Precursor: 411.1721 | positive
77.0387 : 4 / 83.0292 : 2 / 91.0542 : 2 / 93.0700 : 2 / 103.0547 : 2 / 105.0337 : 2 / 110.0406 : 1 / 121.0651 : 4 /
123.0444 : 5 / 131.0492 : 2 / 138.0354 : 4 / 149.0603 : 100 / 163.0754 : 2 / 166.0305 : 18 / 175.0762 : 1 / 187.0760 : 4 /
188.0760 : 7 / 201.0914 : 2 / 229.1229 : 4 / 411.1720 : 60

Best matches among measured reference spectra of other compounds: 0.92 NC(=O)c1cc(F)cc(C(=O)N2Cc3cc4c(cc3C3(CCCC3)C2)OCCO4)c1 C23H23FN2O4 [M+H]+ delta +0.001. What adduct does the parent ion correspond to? [M+H]+. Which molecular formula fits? C23H23FN2O4. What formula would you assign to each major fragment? 188.0760 C11H9FN2+, 166.0305 C8H5FNO2+, 138.0354 C7H5FNO+, 123.0444 C7H7O2+, 121.0651 C8H9O+, 77.0387 C6H5+. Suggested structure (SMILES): NC(=O)c1ccc(F)c(C(=O)N2Cc3cc4c(cc3C3(CCCC3)C2)OCCO4)c1. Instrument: Bruker timsTOF Pro 2. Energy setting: 20/40/60 eV combined. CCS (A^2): 199.9.
